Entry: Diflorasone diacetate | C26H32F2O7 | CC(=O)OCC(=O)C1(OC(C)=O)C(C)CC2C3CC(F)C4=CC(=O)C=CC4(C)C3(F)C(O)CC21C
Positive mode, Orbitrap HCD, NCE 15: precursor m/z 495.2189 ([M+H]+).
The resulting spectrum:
317.1556: 999
101.0236: 894
279.1397: 720
289.1603: 480
335.1664: 454
299.1443: 436
277.1604: 312
275.1443: 302
307.1711: 285
297.1677: 199
395.1874: 189
43.0180: 184
377.1774: 178
293.1549: 147
261.1284: 141
135.0811: 137
